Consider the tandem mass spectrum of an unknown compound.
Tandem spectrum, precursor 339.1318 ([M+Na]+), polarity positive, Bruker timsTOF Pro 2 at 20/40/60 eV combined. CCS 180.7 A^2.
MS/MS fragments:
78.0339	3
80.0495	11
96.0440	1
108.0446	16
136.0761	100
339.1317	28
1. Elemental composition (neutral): C17H20N2O4
2. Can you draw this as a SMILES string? O=C(OCCCn1ccccc1=O)c1noc2c1CCCCC2
3. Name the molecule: 3-(2-oxo-1,2-dihydropyridin-1-yl)propyl 4H,5H,6H,7H,8H-cyclohepta[d][1,2]oxazole-3-carboxylate
